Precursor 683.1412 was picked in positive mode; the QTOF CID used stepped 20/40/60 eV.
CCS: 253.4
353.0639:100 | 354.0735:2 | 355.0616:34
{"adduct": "[2M+Na]+", "neutral_mass": "330.0747", "formula": "C15H14ClF3N2O", "fragments": "353.0639 C15H14ClF3N2NaO+"}
